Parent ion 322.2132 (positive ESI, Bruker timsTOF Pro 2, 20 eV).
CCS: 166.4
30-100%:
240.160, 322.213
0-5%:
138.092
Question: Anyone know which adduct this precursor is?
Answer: [M+H]+
Question: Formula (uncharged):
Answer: C17H27N3O3
Question: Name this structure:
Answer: 1-{2-[(2-methyl-1H-imidazol-1-yl)methyl]pyrrolidin-1-yl}-3-(oxan-4-yloxy)propan-1-one
Question: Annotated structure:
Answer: Cc1nccn1CC1CCCN1C(=O)CCOC1CCOCC1
